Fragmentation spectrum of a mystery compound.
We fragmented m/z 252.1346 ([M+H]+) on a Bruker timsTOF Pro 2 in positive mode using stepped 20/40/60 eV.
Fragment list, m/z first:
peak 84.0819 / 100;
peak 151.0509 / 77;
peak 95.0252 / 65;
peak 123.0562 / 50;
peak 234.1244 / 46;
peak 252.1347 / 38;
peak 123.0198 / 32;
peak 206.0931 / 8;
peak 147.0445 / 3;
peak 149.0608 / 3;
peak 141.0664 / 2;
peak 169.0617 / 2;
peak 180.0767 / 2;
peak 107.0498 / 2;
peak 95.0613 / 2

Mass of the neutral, [M+H]+ basis: 252.1346 - 1.0073 = 251.1273 Da
Candidates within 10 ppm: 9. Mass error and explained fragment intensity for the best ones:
C12H17N3O3 +1.3 ppm, 100%
C9H18FN3O4 -3.2 ppm, 56%
C7H18ClN7O +4.7 ppm, 70%
C10H22NO4P -5.3 ppm, 97%
C11H22ClNO3 -6.0 ppm, 56%
Consensus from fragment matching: C12H17N3O3 (+1.3 ppm error, RDBE 6).
Interpreting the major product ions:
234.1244 C12H16N3O2+, loss of water (H2O)
151.0509 C7H7N2O2+, loss of C5H11NO
123.0562 C6H7N2O+, loss of C6H11NO2
95.0252 C4H3N2O+, loss of C8H15NO2
84.0819 C5H10N+, loss of C7H8N2O3
Match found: C12H17N3O3 / CCOc1cnc(C(=O)N2CCCC2CO)cn1
Positional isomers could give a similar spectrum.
